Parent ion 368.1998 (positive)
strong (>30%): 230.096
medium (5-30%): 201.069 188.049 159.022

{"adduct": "[M+H]+", "neutral_mass": "367.1930", "formula": "C18H29N3O3S", "smiles": "Cc1nn(C(C)C)c(C)c1S(=O)(=O)N1CC2(CCOCC2)C1C1CC1", "instrument": "Orbitrap ID-X", "collision_energy": "NCE 30"}
